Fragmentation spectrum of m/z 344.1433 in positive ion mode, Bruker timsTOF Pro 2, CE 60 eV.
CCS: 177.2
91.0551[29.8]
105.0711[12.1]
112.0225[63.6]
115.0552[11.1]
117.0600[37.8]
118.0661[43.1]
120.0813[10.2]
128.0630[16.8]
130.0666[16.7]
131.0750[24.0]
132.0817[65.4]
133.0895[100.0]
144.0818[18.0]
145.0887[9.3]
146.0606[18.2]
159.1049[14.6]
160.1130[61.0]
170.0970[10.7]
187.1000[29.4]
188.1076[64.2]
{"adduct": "[M+H]+", "formula": "C18H21N3O2S", "smiles": "CCc1ncc(C(=O)NCc2cccc(N3CCCCC3=O)c2)s1", "name": "2-ethyl-N-{[3-(2-oxopiperidin-1-yl)phenyl]methyl}-1,3-thiazole-5-carboxamide"}
